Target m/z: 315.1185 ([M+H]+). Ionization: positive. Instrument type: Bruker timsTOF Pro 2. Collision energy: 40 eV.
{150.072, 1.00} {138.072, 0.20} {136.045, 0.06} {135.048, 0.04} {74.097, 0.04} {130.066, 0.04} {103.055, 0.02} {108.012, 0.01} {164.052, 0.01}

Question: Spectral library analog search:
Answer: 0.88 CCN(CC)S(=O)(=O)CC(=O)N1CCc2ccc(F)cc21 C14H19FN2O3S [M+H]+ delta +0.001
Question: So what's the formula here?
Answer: C14H19FN2O3S
Question: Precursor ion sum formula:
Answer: C14H20FN2O3S+
Question: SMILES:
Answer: CCN(CC)S(=O)(=O)CC(=O)N1CCc2cccc(F)c21
